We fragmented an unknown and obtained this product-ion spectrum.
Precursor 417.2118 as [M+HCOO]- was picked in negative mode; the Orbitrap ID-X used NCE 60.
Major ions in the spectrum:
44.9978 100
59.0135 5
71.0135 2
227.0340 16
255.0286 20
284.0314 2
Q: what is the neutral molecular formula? C19H32O7
SMILES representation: CC1=C(CCC(C)OC2OC(CO)C(O)C(O)C2O)C(C)(C)CCC1=O
Give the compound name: Megastigm-5-en-4-one 9-glucoside
